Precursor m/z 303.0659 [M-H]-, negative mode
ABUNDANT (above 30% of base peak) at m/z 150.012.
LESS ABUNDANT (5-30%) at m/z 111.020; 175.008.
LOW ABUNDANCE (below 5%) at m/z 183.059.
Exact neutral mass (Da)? 304.0727. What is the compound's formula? C14H13ClN4O2. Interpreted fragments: 175.008 C9H4ClN2-; 150.012 C8H5ClN-. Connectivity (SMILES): Cc1noc(C(C)NC(=O)c2[nH]c3ccccc3c2Cl)n1. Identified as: 3-chloro-N-[1-(3-methyl-1,2,4-oxadiazol-5-yl)ethyl]-1H-indole-2-carboxamide. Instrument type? Bruker timsTOF Pro 2. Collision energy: 40 eV. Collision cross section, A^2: 174.5.
